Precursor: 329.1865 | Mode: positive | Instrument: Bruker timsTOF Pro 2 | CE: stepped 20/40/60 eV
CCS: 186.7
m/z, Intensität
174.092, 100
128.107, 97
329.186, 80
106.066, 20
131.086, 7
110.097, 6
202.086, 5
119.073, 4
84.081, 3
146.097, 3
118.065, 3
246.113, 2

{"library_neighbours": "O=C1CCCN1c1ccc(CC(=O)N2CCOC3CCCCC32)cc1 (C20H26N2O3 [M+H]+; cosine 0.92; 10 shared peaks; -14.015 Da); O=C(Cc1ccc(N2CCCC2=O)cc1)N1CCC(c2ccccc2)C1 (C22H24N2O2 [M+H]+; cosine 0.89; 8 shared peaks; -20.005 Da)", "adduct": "[M+H]+", "neutral_mass": "328.1787", "formula": "C19H24N2O3", "precursor_ion": "C19H25N2O3+", "fragments": "202.086 C12H12NO2+; 174.092 C11H12NO+; 131.086 C10H11+; 128.107 C7H14NO+; 119.073 C8H9N+; 110.097 C7H12N+; 106.066 C7H8N+; 84.081 C5H10N+", "smiles": "O=C1CCCN1c1ccc(CC(=O)N2CCOC3CCCC32)cc1"}
